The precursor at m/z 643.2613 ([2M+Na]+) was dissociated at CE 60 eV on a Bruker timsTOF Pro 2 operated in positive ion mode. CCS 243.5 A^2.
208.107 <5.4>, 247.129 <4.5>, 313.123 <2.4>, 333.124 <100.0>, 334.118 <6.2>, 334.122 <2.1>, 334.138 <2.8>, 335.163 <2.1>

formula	C15H22N2O3S
fragments	333.124 C15H22N2NaO3S+
